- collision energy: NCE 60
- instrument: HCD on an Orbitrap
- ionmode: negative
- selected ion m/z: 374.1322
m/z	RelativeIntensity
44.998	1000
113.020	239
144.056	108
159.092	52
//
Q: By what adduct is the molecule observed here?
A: [M+HCOO]-
Q: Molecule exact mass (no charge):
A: 329.1340
Q: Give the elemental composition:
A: C18H17F2N3O
Q: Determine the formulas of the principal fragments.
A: 159.092 C10H11N2-, 144.056 C8H6N3-, 113.020 C6H3F2-
Q: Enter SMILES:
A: CC(C)n1nc(CNC(=O)c2ccc(F)c(F)c2)c2ccccc21
Q: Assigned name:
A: 3,4-DIFLUORO-N-{[1-(PROPAN-2-YL)-1H-INDAZOL-3-YL]METHYL}BENZAMIDE
